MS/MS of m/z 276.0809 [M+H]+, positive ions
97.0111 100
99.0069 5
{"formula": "C13H13N3O2S", "smiles": "Cc1cc(-c2nnc(NCc3cccs3)o2)c(C)o1", "instrument": "Bruker timsTOF Pro 2", "collision_energy": "40 eV", "ccs": "164.1"}
